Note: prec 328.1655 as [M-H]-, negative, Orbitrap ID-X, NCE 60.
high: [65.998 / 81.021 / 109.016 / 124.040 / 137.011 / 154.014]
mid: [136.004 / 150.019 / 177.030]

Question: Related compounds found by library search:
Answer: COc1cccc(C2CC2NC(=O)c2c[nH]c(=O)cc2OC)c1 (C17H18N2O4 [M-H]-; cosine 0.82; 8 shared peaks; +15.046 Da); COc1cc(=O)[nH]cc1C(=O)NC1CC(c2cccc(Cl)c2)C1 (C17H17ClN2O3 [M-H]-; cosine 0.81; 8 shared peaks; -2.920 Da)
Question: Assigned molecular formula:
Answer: C18H23N3O3
Question: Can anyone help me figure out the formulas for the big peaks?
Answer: 137.011 C6H3NO3-; 109.016 C5H3NO2-; 81.021 C4H3NO-
Question: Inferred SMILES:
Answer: COc1cc(=O)[nH]cc1C(=O)N1CCCCCC1c1cccn1C
